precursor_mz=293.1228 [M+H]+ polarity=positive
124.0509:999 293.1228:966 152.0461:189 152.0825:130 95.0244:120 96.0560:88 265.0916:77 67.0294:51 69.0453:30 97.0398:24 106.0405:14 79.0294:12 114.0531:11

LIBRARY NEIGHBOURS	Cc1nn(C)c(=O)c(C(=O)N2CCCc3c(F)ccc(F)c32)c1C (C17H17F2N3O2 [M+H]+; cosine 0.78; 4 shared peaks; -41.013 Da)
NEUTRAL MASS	292.1147
FORMULA	C11H15F3N4O2
PRECURSOR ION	C11H16F3N4O2+
FRAGMENTS	265.0916 C9H12F3N4O2+, 152.0461 C6H6N3O2+, 124.0509 C5H6N3O+, 96.0560 C4H6N3+, 95.0244 C4H3N2O+, 69.0453 C3H5N2+, 67.0294 C3H3N2+
NEUTRAL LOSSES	C2H4 (ethylene) to 265.0916
GROUPS	amide; trifluoromethyl
NAME	2-[(6-ethoxypyrazin-2-yl)amino]-N-methyl-N-(2,2,2-trifluoroethyl)acetamide
SMILES	CN(CC(F)(F)F)C(=O)CNc1cncc(OCC)n1
INSTRUMENT	Bruker timsTOF Pro 2
COLLISION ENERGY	stepped 20/40/60 eV
CCS	166.5
